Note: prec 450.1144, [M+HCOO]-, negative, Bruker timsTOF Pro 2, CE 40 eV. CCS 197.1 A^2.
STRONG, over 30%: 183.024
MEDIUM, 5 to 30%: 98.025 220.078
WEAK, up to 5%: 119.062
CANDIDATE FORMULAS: C19H20FN3O4S (+0.8 ppm), C18H18F2N5O2P (-1.0 ppm), C15H29Cl2NO5S (+4.6 ppm); 166 CHNOPSFCl formulas within 10 ppm
FORMULA: C19H20FN3O4S
RDBE: 11
SMILES: C1(=O)CC(C(=O)NCCc2ccc(F)cc2)CN1c1cccc(S(N)(=O)=O)c1
